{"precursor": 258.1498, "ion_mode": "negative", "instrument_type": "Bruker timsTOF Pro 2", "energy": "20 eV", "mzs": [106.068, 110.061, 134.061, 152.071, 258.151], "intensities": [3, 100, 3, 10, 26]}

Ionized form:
[M-H]-
Identify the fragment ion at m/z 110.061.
C6H8NO-
The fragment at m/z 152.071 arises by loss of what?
C8H10
Elemental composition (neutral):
C16H21NO2
Which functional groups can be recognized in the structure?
amide; alcohol; benzene ring
Structure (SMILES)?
CC(c1ccccc1)C(CO)NC(=O)C1CC=CC1
